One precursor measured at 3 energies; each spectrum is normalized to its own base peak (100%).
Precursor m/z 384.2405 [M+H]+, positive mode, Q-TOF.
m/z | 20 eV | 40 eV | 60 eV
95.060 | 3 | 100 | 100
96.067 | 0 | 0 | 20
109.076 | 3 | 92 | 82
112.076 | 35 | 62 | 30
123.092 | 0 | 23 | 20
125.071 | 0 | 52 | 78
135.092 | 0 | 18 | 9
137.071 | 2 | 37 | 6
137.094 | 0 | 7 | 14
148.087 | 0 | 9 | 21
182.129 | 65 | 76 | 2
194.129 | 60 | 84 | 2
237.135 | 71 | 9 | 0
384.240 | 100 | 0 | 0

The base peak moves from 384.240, C21H30N5O2+, at the lowest energy to 95.060, C5H7N2+, at the highest.
1. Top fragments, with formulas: 237.135 C11H17N4O2+, 194.129 C10H16N3O+, 182.129 C9H16N3O+, 148.087 C8H10N3+, 137.071 C7H9N2O+, 135.092 C8H11N2+, 125.071 C6H9N2O+, 123.092 C7H11N2+
2. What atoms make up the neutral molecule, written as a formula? C21H29N5O2
3. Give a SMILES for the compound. CN1CCOC(CNC(=O)NCC2CC2c2ccccc2)C1c1cnn(C)c1
